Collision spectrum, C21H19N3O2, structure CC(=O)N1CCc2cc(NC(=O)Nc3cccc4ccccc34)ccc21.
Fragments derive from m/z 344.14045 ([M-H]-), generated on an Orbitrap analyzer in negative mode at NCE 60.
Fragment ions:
# m/z (Th) | rel_int | Ion
131.06073 | 64 | C8H7N2-
132.06851 | 60 | C8H8N2-
142.06538 | 1000 | C10H8N-
160.06305 | 22 | C9H8N2O-
175.08675 | 565 | C10H11N2O-
